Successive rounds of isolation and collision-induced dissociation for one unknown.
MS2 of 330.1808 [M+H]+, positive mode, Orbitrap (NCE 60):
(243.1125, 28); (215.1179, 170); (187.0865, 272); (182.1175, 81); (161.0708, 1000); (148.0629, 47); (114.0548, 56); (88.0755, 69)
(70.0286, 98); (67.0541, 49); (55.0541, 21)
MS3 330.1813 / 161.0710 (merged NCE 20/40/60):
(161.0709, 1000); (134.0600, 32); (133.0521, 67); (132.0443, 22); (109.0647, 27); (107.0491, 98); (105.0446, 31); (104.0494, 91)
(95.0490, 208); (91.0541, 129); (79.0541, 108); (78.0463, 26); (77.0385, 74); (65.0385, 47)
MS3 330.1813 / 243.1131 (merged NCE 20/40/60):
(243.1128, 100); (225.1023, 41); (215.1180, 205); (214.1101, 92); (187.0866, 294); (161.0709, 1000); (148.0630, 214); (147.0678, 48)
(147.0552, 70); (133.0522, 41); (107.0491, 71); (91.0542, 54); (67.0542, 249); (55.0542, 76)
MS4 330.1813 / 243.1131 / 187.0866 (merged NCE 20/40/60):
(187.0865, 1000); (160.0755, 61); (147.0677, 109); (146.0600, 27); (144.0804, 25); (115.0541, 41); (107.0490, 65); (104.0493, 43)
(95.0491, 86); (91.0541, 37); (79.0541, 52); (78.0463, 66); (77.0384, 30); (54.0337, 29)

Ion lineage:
C18H24N3O3+, minus C9H15NO2 gives C9H9N2O+
C18H24N3O3+, minus C4H9NO gives C14H15N2O2+, minus C3H4O gives C11H11N2O+
What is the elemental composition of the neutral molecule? C18H23N3O3. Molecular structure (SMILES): Cc1ccc2oc(N3CCC(C(=O)N4CCOCC4)CC3)nc2c1.
